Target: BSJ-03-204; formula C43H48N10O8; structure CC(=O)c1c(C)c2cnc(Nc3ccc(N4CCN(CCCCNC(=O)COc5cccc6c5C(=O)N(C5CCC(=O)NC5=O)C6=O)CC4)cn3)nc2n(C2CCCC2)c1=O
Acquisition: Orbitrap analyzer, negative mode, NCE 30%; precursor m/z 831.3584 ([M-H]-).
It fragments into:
strong (>30%): 273.051
medium (5-30%): 230.045 730.346
weak (<5%): 176.035 788.351
